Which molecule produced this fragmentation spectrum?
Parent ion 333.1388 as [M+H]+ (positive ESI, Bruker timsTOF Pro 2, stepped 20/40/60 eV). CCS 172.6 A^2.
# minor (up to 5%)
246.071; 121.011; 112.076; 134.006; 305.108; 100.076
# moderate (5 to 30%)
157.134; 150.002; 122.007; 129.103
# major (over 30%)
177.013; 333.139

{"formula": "C16H20N4O2S", "groups": "amide, tertiary amine, morpholine, pyrrolidine, thiophene, pyrazole", "smiles": "s1ccc(-c2n[nH]cc2C(=O)N2CCC(N3CCOCC3)C2)c1"}
